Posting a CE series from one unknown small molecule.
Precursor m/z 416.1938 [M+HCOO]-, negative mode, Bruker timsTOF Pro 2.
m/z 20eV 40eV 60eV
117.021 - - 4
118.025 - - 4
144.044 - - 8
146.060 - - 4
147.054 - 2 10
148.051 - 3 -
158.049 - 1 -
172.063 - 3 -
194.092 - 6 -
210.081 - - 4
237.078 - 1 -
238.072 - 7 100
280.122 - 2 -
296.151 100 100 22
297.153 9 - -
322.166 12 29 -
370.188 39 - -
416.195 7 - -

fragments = 370.188 C19H24N5O3-; 296.151 C16H18N5O-
formula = C19H25N5O3
smiles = N(C)(Cc1cccc(OC(C)C)c1)c1ncnc2c1ncn2C(CO)CO
name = 2-{6-[methyl({[3-(propan-2-yloxy)phenyl]methyl})amino]-9H-purin-9-yl}propane-1,3-diol
